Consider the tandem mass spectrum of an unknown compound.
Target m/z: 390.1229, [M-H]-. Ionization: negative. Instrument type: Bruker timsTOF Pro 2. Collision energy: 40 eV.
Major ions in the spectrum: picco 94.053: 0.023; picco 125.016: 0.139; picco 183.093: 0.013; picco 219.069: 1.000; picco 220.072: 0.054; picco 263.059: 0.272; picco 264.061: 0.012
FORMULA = C19H22ClN3O4
NAME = 2-(4-{1-[(2-chlorophenyl)methyl]-3,5-dimethyl-1H-pyrazole-4-carbonyl}morpholin-2-yl)acetic acid
SMILES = C(C(=O)O)C1CN(C(=O)c2c(C)nn(Cc3ccccc3Cl)c2C)CCO1
